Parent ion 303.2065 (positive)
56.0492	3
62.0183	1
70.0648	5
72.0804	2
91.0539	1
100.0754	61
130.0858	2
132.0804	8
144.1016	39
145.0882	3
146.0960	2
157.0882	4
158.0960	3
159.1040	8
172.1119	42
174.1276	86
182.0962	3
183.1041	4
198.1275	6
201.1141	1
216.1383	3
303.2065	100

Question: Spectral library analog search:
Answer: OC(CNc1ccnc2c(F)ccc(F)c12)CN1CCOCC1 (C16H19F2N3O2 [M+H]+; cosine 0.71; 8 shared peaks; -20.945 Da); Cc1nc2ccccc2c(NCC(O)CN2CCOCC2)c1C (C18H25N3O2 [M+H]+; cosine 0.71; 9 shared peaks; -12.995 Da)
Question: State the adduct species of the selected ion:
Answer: [M+H]+
Question: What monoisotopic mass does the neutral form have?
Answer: 302.1994
Question: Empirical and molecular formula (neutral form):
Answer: C18H26N2O2
Question: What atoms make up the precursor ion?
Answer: C18H27N2O2+
Question: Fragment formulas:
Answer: 198.1275 C14H16N+; 183.1041 C13H13N+; 174.1276 C12H16N+; 172.1119 C12H14N+; 159.1040 C11H13N+; 144.1016 C7H14NO2+; 100.0754 C5H10NO+; 70.0648 C4H8N+
Question: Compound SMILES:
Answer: c1cc2c(cc1C)c(C)c(C)n2CC(O)CN1CCOCC1
Question: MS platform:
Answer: Orbitrap ID-X
Question: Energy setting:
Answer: stepped or merged NCE 20/30/60
